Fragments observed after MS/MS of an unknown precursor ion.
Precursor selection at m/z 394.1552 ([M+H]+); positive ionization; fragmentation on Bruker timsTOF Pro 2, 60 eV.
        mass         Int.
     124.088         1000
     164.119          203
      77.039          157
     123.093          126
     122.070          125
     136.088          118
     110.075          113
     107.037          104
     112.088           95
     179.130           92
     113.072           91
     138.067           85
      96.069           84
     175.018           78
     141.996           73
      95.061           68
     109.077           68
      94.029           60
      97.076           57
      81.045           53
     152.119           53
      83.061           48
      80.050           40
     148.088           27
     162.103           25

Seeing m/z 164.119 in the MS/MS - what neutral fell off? C8H10N2O4S. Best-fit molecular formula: C17H23N5O4S. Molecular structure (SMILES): O=S(=O)(NC1CCCN(c2cc(C)nn2C)C1=O)c1ccc(OCC)nc1.
